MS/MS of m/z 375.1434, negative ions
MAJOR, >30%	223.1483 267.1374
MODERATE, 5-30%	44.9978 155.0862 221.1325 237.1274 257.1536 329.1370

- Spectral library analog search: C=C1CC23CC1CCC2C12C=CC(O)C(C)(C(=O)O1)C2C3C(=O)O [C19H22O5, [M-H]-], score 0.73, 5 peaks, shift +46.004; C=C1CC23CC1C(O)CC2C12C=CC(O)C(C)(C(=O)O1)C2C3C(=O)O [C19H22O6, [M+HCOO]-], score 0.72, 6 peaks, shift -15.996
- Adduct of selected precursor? [M+HCOO]-
- Neutral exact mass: 330.1467
- From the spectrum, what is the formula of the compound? C19H22O5
- What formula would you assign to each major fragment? 267.1374 C18H19O2-, 237.1274 C17H17O-, 223.1483 C17H19-
- Best-matching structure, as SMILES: C=C1CC23CC1CCC2C1=CC2OC(=O)C(C)(C2O)C1C3C(=O)O
- Assigned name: 13-Deoxy-Isogibberellic acid
- Source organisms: Spinacia oleracea
- MS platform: Orbitrap ID-X
- CE: NCE 20/30/60 merged
